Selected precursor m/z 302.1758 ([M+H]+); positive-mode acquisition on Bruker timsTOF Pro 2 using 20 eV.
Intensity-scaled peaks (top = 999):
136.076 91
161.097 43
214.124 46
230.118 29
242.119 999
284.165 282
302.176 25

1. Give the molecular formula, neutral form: C18H23NO3
2. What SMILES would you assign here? CC(O)CCc1ccc(OCc2noc3c2CCCC3)cc1
3. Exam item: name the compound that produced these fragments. 4-{4-[(4,5,6,7-tetrahydro-1,2-benzoxazol-3-yl)methoxy]phenyl}butan-2-ol
